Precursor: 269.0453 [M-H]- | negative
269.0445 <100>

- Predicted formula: C15H10O5
- Which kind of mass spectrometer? Orbitrap ID-X
- CE: NCE 20
